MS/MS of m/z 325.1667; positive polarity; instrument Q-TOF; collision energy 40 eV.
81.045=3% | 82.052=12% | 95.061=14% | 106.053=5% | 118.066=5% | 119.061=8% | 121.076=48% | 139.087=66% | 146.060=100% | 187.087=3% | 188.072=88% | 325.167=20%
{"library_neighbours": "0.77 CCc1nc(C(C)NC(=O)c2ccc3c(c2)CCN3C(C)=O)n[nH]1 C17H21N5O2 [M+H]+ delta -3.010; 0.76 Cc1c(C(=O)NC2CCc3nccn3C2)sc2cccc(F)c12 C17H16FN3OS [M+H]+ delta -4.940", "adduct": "[M+H]+", "formula": "C18H20N4O2", "groups": "amide, lactam, benzene ring, imidazole", "smiles": "O=C(NC1CCc2nccn2C1)C1CC(=O)N(c2ccccc2)C1"}
